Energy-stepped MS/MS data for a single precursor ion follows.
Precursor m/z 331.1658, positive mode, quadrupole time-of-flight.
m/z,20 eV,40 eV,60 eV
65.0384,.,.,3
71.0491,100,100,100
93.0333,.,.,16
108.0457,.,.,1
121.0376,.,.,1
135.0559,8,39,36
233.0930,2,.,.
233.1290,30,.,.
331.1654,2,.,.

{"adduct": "[M+H]+", "fragments": "233.1290 C13H17N2O2+, 135.0559 C7H7N2O+, 93.0333 C6H5O+, 71.0491 C4H7O+", "formula": "C18H22N2O4", "smiles": "c1(-c2noc(C3CCCO3)n2)ccc(OC(=O)CC(C)(C)C)cc1"}
